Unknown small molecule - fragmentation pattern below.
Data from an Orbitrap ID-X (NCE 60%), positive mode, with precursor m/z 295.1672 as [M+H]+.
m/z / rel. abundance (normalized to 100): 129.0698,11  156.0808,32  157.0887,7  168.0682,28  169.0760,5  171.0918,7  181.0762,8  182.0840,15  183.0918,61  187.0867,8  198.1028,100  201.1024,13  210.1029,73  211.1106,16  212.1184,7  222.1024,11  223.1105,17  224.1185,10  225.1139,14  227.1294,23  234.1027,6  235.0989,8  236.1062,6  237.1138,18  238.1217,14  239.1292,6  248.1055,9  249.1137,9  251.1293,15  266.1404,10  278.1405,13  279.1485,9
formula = C16H18N6
smiles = Cc1cc(-c2ccnc(Nc3cnn(C)c3)n2)ccc1CN
